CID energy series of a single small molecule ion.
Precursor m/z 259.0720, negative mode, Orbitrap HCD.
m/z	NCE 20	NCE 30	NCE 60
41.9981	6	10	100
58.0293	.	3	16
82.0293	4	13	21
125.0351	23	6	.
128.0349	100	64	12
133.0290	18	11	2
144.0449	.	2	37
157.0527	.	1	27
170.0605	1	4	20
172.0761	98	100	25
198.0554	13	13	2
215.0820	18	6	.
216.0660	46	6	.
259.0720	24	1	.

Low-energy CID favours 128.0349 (C5H6NO3-), whereas high-energy CID favours 41.9981 (CNO-).
ADDUCT: [M-H]-
FRAGMENTS: 216.0660 C12H10NO3-; 215.0820 C12H11N2O2-; 198.0554 C12H8NO2-; 172.0761 C11H10NO-; 170.0605 C11H8NO-; 157.0527 C10H7NO-; 144.0449 C9H6NO-; 133.0290 C8H5O2-
FORMULA: C13H12N2O4
SMILES: C1(=O)CCC(N2C(=O)c3ccccc3C2O)C(=O)N1
